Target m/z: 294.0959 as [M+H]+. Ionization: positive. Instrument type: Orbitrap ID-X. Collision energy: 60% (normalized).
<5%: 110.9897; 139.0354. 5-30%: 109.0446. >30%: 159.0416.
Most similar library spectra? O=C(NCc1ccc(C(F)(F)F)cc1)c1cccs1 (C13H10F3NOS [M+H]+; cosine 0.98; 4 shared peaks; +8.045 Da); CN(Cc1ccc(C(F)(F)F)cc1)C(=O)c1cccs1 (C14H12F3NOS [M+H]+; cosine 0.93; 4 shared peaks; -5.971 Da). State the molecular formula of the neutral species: C13H10F3N5. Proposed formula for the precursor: C13H11F3N5+. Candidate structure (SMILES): FC(F)(F)c1cccc(CNc2ncnc3[nH]ncc23)c1.
